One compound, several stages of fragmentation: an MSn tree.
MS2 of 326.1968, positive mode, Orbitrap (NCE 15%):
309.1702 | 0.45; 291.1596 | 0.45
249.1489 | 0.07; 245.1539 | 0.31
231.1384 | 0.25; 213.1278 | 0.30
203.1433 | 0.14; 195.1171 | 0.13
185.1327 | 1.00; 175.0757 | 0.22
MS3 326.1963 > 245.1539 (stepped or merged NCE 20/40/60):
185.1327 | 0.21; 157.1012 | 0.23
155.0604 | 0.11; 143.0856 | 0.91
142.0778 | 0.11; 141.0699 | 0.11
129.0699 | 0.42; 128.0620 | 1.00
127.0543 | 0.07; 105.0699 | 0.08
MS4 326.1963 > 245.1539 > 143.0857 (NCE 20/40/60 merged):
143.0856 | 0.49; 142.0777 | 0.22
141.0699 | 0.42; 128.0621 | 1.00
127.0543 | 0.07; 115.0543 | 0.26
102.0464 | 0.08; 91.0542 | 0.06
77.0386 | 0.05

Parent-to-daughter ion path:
C17H28NO5+ -(CH7NO3)-> C16H21O2+ -(C5H10O2)-> C11H11+
1. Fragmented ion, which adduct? [M+NH4]+
2. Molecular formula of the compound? C17H24O5
3. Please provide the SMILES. O(CCCC(C)C1=C(C)CC2OC(=O)C(=C)C2C1O)C(C)=O
4. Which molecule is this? Inulicin
5. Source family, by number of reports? Asteraceae
